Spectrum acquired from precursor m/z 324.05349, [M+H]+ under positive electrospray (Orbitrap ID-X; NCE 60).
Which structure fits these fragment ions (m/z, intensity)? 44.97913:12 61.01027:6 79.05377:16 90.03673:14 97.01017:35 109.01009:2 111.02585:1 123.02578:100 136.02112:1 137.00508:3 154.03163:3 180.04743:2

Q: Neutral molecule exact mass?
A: 323.0472
Q: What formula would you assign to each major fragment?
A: 123.02578 C7H7S+; 97.01017 C5H5S+; 90.03673 C3H8NS+; 61.01027 C2H5S+; 44.97913 CHS+
Q: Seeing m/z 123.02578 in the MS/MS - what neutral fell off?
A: C8H11NOS2
Q: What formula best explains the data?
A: C15H17NOS3
Q: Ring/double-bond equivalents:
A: 8
Q: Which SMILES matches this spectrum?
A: C1CSC(c2cccs2)CCN1C(=O)Cc1cccs1
